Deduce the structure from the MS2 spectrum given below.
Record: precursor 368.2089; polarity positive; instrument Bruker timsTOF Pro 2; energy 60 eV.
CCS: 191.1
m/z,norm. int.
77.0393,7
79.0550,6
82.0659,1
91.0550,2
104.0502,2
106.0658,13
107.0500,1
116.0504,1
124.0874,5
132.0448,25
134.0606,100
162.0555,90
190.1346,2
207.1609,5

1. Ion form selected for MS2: [M+H]+
2. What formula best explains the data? C20H25N5O2
3. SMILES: c12ccc(CN3CCC(c4nnc5n4CCCC5)CC3)cc1NC(=O)CO2
